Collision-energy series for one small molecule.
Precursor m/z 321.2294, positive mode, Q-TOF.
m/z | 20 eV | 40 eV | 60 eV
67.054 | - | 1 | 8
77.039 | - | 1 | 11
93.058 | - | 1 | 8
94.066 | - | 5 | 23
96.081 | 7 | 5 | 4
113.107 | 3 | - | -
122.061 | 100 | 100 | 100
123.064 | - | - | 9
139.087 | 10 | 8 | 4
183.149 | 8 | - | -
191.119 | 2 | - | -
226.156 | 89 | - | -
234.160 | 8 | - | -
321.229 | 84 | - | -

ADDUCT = [M+H]+
FRAGMENTS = 226.156 C11H20N3O2+, 139.087 C7H11N2O+, 122.061 C7H8NO+, 94.066 C6H8N+, 77.039 C6H5+
FORMULA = C17H28N4O2
SMILES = CCCNC(=O)CN1CCC(NC(=O)c2c(C)ccn2C)CC1
